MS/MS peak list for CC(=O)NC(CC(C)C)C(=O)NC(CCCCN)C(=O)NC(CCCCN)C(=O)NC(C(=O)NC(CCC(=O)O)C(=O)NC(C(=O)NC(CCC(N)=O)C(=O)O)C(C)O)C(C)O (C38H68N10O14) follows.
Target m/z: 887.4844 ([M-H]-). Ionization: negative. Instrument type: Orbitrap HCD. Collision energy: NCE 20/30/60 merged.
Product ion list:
Abundant [> 30 %] at m/z 124.040, 127.051 [C5H7N2O2-], 128.035 [C5H6NO3-], 140.083, 141.067, 167.046, 257.197, 299.208 [C14H27N4O3-], 313.114, 799.428 [C34H59N10O12-], 887.481 [C38H67N10O14-].
